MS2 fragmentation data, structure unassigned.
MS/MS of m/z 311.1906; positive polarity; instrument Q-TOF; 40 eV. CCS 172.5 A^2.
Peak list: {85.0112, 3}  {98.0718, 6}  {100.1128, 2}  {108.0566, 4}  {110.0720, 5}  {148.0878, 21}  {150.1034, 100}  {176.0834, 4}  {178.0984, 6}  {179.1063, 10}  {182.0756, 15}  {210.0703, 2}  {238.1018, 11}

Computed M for [M+H]+: 311.1906 - 1.0073 = 310.1833
10 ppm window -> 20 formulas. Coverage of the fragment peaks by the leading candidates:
C12H27FN4O2S -1.8 ppm, 95%
C15H26N4OS +1.9 ppm, 100%
C13H31N2O2PS -3.4 ppm, 95%
C13H28FN2O3P +3.8 ppm, 93%
C14H31ClN2OS -4.0 ppm, 96%
Assigned: C15H26N4OS; ppm error +1.9; rings + double bonds 5.
Sub-formulas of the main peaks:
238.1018 C11H16N3OS+, loss of diethylamine (C4H11N)
182.0756 C8H12N3S+, loss of C7H15NO
179.1063 C9H13N3O+, loss of C6H14NS
178.0984 C9H12N3O+, loss of C6H15NS
176.0834 C9H10N3O+, loss of C6H17NS
150.1034 C8H12N3+, loss of C7H15NOS
148.0878 C8H10N3+, loss of C7H17NOS
110.0720 C5H8N3+, loss of C10H19NOS
98.0718 C4H8N3+, loss of C11H19NOS
Annotated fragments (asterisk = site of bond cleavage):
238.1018 *CCSC1CCCN(c2cnn(C)c2)C1=O
179.1063 *C1CCCN(c2cnn(C)c2)C1=O
178.0984 *C1CCCN(c2cnn(C)c2)C1=O
176.0834 *C1CCCN(c2cnn(C)c2)C1=O
Candidate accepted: C(CN(CC)CC)SC1CCCN(c2cnn(C)c2)C1=O, C15H26N4OS.
